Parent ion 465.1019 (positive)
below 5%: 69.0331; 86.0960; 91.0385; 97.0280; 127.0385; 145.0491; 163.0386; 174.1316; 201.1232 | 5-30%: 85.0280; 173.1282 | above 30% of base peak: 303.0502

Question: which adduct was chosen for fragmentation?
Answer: [M+H]+
Question: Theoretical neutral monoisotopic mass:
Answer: 464.0955
Question: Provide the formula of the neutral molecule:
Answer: C21H20O12
Question: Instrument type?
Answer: Orbitrap ID-X
Question: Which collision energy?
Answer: NCE 20%
